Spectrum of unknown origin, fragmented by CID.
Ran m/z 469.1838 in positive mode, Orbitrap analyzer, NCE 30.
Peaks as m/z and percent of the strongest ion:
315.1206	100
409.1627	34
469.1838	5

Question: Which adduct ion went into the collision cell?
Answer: [M+Na]+
Question: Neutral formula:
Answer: C24H30O8
Question: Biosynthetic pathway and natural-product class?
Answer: Terpenoids / Diterpenoids / Colensane and Clerodane diterpenoids
Question: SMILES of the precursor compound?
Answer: CC(=O)OCC12C(=O)CC(C)C3(CC(c4ccoc4)OC3OC(C)=O)C1CCCC21CO1
Question: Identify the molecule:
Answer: Gnaphalidin
